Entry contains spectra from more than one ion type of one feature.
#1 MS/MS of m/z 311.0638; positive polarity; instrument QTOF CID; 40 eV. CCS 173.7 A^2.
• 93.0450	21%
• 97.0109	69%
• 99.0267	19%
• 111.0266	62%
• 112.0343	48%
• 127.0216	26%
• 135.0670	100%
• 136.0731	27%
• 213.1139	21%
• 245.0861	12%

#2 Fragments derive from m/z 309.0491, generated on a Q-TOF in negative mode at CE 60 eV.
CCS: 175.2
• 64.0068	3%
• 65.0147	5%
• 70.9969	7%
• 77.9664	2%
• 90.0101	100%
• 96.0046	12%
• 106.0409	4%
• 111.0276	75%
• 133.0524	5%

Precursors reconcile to 310.0565 from 311.0638 as [M+H]+, 310.0564 from 309.0491 as [M-H]-.
Which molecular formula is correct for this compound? C12H14N4O2S2
Which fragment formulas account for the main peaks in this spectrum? from the [M-H]- precursor, 133.0524 C6H5N4-; 111.0276 C6H7S-; 106.0409 C5H4N3-; 96.0046 C5H4S-
Suggested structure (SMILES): n1c(NS(=O)(=O)c2cc(C)c(C)s2)c(C#N)c(C)n1C
